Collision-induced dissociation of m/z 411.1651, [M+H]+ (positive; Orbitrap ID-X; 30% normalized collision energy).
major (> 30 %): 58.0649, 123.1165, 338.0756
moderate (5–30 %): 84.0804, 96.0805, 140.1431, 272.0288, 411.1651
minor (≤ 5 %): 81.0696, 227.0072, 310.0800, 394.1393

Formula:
C20H31BrN2O2
Enter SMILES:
CC(C)c1ccc(OCC(=O)NC2CC(C)(C)NC(C)(C)C2)c(Br)c1
